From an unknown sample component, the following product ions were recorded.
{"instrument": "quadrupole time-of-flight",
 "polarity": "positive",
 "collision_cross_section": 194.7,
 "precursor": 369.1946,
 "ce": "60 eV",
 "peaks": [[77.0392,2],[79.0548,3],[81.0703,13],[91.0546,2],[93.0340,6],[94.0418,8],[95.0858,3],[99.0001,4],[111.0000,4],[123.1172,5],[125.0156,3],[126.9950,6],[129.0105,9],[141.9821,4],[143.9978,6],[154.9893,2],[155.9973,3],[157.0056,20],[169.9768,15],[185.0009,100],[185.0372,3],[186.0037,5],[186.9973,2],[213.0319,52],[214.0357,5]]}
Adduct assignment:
[M+H]+
Formula:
C19H29ClN2O3
Resolved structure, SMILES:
CCOc1c(Cl)cc(C(=O)NC2CC(C)(C)NC(C)(C)C2)cc1OC
What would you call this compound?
3-chloro-4-ethoxy-5-methoxy-N-(2,2,6,6-tetramethylpiperidin-4-yl)benzamide
